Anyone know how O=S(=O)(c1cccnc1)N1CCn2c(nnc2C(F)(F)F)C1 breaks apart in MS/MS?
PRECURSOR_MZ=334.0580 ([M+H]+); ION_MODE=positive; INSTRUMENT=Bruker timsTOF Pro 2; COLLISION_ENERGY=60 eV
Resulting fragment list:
      m/z  Relative Annotation
-----------------------------
  91.0099       168
 118.0213      1000 C3H2F2N3+
 138.0278       520 C3H3F3N3+
 144.0372       268 C5H4F2N3+
 150.0277       144 C4H3F3N3+
 164.0437       188 C5H5F3N3+
 165.0481       144
 191.0543       499 C6H6F3N4+
Ion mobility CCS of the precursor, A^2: 164.9
